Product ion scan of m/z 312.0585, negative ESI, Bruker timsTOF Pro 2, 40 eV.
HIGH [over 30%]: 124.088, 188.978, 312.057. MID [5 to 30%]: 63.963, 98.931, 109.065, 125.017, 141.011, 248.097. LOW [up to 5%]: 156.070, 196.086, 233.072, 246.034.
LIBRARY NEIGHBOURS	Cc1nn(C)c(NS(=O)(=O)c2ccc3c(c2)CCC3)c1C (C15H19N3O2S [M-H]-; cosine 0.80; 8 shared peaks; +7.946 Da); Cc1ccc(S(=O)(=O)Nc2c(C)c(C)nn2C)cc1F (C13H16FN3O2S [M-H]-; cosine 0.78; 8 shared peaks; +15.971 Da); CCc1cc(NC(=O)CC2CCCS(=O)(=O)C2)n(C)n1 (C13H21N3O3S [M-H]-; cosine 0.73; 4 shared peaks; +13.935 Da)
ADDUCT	[M-H]-
CANDIDATE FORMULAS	C13H16ClN3O2S (+1.9 ppm), C9H14F6NO2P (-2.7 ppm), C18H13ClFNO (-3.8 ppm), C14H17ClNO3P (+7.4 ppm); 64 CHNOPSFCl formulas within 10 ppm
FORMULA	C13H16ClN3O2S
FRAGMENTS	188.978 C7H6ClO2S-, 125.017 C7H6Cl-, 124.088 C6H10N3-, 63.963 O2S-
SMILES	Cc1ccc(S(=O)(=O)Nc2c(C)c(C)nn2C)c(Cl)c1
NAME	2-chloro-4-methyl-N-(1,3,4-trimethyl-1H-pyrazol-5-yl)benzene-1-sulfonamide
